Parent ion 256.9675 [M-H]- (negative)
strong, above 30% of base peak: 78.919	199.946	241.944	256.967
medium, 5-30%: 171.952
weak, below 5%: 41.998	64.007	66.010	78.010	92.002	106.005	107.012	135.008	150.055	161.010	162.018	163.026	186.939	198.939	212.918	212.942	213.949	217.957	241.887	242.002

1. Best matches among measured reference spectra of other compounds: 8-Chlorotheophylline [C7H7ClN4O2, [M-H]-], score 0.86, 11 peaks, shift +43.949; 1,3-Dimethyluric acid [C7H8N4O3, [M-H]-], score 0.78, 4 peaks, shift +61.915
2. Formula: C7H7BrN4O2
3. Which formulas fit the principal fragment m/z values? 241.944 C6H3BrN4O2-; 163.026 C6H3N4O2-; 78.919 Br-
4. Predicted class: Imidazopyrimidines / Purines and purine derivatives
5. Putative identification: 8-Bromotheophylline
6. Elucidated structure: Cn1c(=O)c2[nH]c(Br)nc2n(C)c1=O
7. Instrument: Orbitrap ID-X
8. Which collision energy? NCE 45%
